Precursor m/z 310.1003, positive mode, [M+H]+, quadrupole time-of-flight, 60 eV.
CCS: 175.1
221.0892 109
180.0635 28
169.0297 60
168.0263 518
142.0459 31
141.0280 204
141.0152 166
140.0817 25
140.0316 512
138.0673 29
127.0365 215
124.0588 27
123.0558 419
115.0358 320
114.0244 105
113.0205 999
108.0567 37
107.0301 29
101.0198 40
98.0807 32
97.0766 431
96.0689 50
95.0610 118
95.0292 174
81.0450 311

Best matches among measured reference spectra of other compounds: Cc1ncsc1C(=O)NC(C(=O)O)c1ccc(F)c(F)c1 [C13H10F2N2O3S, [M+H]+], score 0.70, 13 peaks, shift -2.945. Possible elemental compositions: C7H19ClF2N5O2P (-0.9 ppm), C14H13F2N3O3 (+1.7 ppm), C11H17ClF5NO (+3.7 ppm), C14H16ClF4N (+7.4 ppm), C12H13ClFN7 (+8.2 ppm); 49 CHNOPSFCl formulas within 10 ppm. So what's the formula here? C14H13F2N3O3. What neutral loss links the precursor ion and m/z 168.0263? C6H10N2O2. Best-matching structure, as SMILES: OC(=O)C(NC(=O)c1cc(C)nn1C)c1ccc(F)c(F)c1.
